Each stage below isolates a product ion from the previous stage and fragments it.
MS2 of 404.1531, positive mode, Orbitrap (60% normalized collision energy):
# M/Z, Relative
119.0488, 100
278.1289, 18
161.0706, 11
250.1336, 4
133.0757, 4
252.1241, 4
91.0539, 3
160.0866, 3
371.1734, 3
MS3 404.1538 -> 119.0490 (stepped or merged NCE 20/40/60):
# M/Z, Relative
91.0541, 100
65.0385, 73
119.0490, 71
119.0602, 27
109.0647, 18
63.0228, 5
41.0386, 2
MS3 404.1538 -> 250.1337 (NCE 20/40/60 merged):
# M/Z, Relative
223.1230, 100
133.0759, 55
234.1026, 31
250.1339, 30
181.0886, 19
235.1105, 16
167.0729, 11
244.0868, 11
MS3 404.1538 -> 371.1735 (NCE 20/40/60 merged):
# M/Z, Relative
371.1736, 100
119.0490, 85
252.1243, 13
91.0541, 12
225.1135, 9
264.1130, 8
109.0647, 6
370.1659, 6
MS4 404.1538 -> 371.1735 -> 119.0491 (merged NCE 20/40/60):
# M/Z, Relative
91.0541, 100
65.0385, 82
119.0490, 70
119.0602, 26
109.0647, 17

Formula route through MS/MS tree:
C22H22N5OS+ -(C14H15N5S)-> C8H7O+
C22H22N5OS+ -(C6H6N2OS)-> C16H16N3+
C22H22N5OS+ -(HS)-> C22H21N5O+ -(C14H14N5)-> C8H7O+
Ion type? [M+H]+. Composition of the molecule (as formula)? C22H21N5OS. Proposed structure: c12cc(NC(=O)c3ccc(C)cc3)ccc1n(C)c(CSc1nccc(C)n1)n2.
